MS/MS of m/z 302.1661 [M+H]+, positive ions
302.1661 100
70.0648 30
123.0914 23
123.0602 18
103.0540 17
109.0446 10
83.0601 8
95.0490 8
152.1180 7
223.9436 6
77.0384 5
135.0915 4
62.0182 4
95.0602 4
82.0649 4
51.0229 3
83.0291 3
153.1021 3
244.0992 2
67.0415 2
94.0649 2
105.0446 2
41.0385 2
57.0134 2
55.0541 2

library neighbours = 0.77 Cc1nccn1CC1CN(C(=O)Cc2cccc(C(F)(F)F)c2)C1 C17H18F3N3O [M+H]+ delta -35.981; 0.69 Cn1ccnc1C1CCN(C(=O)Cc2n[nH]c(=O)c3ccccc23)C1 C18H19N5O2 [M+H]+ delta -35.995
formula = C17H20FN3O
fragments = 152.1180 C8H14N3+; 123.0914 C7H11N2+; 123.0602 C8H8F+; 109.0446 C7H6F+; 103.0540 C8H7+; 95.0490 C6H7O+; 83.0601 C4H7N2+; 70.0648 C4H8N+
groups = amide; benzene ring; imidazole; aryl fluoride
smiles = Cc1nccn1CC1CN(C(=O)CCc2ccccc2F)C1
name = 3-(2-fluorophenyl)-1-{3-[(2-methyl-1H-imidazol-1-yl)methyl]azetidin-1-yl}propan-1-one
instrument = Orbitrap ID-X, MSn scans merged into one pseudo-MS2
collision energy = merged NCE 20/40/45/60
